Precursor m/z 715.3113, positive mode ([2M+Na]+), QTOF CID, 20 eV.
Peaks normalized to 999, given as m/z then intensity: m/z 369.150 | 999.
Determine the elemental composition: C18H20F2N4O
